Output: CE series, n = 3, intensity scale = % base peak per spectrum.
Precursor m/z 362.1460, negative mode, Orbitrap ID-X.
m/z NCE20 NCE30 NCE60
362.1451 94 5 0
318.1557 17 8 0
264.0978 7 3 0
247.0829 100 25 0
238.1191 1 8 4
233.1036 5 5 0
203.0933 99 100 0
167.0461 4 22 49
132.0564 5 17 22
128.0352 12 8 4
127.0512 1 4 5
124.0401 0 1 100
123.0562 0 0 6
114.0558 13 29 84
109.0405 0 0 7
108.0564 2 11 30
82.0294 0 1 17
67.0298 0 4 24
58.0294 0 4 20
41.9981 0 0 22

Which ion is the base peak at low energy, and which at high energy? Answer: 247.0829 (C11H11N4O3-) and 124.0401 (C6H6NO2-), respectively.
Q: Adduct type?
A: [M-H]-
Q: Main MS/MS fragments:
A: 318.1557 C15H20N5O3-, 247.0829 C11H11N4O3-, 203.0933 C10H11N4O-, 167.0461 C7H7N2O3-, 132.0564 C7H6N3-, 128.0352 C5H6NO3-, 124.0401 C6H6NO2-, 114.0558 C5H8NO2-
Q: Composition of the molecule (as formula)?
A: C16H21N5O5
Q: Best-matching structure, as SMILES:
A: C(Cc1cnc[nH]1)(NC(=O)C1CCC(=O)N1)C(=O)N1CCCC1C(=O)O
Q: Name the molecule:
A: Pglu-his-pro
